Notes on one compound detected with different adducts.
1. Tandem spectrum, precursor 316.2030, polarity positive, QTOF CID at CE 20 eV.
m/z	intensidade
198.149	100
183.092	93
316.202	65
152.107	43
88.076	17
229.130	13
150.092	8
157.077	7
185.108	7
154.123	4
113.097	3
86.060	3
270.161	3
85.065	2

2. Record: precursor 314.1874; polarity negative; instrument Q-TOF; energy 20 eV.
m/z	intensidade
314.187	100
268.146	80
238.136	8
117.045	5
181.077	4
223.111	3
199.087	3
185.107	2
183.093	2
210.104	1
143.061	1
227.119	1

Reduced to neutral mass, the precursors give 315.1957 from 316.2030 as [M+H]+, 315.1947 from 314.1874 as [M-H]-.
{"formula": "C18H25N3O2", "fragments": "from the [M-H]- precursor, 268.146 C16H18N3O-; 238.136 C15H16N3-; 181.077 C12H9N2-; 117.045 C7H5N2-", "smiles": "C1CN(C2(CNc3ccc(C#N)cc3)CC(OCC)C2)CCO1"}
